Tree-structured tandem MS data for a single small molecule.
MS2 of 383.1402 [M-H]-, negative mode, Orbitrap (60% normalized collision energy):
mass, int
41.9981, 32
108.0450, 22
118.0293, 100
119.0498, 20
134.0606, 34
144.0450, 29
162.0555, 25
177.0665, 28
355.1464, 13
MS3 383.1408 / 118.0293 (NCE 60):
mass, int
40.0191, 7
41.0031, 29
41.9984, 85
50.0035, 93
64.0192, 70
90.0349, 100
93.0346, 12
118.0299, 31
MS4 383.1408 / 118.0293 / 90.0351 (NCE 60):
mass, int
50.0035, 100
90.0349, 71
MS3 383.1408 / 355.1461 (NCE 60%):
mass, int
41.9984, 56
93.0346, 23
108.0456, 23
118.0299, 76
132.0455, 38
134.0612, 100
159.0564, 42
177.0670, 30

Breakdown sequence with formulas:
C21H20FN2O4-, minus C14H16FNO3 gives C7H4NO-, minus CO gives C6H4N-
C21H20FN2O4-, minus CO gives C20H20FN2O3-
Top-ranked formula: C21H21FN2O4
What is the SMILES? CC1Oc2c(cccc2C(=O)NC2(c3ccc(F)cc3)CCOCC2)NC1=O
